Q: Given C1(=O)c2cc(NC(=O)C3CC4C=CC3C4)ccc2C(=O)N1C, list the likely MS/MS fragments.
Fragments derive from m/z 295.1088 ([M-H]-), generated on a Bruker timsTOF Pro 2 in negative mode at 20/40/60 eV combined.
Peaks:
160.0281  13 | 175.0510  29 | 176.0352  3 | 199.0507  2 | 214.0379  5 | 229.0619  100 | 295.1087  38
